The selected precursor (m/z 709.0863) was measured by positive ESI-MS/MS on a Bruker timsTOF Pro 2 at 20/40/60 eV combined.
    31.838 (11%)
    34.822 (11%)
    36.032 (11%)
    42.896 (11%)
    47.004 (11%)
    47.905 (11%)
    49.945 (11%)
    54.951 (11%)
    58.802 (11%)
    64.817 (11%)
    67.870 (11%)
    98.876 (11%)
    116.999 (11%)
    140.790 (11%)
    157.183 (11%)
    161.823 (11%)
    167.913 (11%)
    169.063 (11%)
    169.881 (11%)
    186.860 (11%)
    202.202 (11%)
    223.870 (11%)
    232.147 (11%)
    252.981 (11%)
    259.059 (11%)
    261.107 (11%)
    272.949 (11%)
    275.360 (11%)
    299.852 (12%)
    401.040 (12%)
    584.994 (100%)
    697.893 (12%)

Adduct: [2M+Na]+
Formula: C14H15Cl2N3O3
Smiles: COCCn1ccc(NC(=O)c2cc(Cl)c(Cl)cc2OC)n1
